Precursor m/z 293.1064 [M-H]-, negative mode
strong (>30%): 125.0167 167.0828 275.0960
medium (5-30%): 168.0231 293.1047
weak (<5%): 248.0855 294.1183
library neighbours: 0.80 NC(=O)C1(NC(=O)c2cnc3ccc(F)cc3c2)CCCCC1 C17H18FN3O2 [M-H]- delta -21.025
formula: C15H19ClN2O2
fragments: 275.0960 C15H16ClN2O-; 248.0855 C14H15ClNO-; 168.0231 C8H7ClNO-; 167.0828 C8H11N2O2-; 125.0167 C7H6Cl-
neutral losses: H2O (water) to 275.0960, CH3NO (formamide (or NH3 + CO)) to 248.0855
smiles: Cc1cc(Cl)ccc1C(=O)NC1(C(N)=O)CCCCC1
instrument: Bruker timsTOF Pro 2
collision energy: 40 eV
ccs: 169.0
